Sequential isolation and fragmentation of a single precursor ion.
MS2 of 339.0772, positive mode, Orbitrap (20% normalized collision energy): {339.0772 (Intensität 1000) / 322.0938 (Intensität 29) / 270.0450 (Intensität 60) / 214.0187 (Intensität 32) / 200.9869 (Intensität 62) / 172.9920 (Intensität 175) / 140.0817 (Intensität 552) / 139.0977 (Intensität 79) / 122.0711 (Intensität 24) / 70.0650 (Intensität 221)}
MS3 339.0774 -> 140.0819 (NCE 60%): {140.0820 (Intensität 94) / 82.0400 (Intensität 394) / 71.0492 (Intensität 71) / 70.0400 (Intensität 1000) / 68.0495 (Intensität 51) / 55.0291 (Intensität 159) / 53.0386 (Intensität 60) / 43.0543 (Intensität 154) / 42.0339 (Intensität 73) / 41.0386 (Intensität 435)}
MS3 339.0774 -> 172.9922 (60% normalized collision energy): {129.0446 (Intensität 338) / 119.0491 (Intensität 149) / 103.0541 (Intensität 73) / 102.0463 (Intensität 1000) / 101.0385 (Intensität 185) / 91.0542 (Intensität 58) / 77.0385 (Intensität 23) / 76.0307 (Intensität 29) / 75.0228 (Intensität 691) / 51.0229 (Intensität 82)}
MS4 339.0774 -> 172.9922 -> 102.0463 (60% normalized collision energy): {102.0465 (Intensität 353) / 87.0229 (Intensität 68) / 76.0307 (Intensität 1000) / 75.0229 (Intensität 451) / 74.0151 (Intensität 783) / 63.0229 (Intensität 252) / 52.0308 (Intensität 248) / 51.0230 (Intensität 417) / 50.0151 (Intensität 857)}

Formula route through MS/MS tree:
C15H17Cl2N4O+ -(C7H10N4O)-> C8H7Cl2+ -(Cl2H)-> C8H6+
Adduct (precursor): [M+H]+. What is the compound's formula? C15H16Cl2N4O. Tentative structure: O=C(CCc1c(Cl)cccc1Cl)N1CC(Cn2ccnn2)C1.
